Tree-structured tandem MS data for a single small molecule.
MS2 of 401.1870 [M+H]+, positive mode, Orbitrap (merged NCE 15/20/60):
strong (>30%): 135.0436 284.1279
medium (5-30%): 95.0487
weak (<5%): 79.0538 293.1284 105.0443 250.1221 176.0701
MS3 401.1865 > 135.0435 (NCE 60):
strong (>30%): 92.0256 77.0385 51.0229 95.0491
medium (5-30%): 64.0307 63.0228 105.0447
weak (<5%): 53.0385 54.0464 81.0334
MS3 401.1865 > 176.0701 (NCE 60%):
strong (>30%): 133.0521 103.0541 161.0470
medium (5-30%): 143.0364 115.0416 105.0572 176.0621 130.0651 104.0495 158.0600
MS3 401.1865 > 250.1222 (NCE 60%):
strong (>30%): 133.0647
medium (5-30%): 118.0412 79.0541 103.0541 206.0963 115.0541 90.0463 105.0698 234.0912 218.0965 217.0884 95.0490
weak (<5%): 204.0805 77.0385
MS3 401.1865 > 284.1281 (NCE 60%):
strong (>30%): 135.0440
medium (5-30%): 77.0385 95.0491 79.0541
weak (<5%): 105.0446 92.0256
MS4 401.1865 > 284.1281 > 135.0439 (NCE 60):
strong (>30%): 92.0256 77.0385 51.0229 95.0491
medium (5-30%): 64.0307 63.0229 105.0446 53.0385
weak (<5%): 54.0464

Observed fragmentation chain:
C25H25N2O3+ -(C17H18N2O)-> C8H7O2+
C25H25N2O3+ -(C15H15NO)-> C10H10NO2+
C25H25N2O3+ -(C8H9NO2)-> C17H16NO+
C25H25N2O3+ -(C8H7N)-> C17H18NO3+ -(C9H11NO)-> C8H7O2+
FORMULA	C25H24N2O3
SMILES	COc1ccc(C(CNC(=O)c2ccccc2OC)c2c[nH]c3ccccc23)cc1
